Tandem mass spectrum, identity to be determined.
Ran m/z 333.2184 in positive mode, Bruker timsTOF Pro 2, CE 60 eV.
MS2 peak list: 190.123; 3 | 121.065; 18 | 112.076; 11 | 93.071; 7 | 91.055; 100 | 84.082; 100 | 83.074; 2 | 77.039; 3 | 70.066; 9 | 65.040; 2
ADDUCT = [M+H]+
FORMULA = C19H28N2O3
NAME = 2-(2-{[(4-hydroxycyclohexyl)amino]methyl}phenoxy)-1-(pyrrolidin-1-yl)ethan-1-one
SMILES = c1(OCC(=O)N2CCCC2)ccccc1CNC1CCC(O)CC1
